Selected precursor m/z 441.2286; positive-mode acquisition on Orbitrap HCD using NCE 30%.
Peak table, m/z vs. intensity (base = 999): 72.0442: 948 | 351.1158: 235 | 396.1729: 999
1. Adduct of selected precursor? [M+H]+
2. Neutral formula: C27H28N4O2
3. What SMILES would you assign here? CN(C)Cc1cccc(N=C(c2ccccc2)c2c(O)[nH]c3cc(C(=O)N(C)C)ccc23)c1
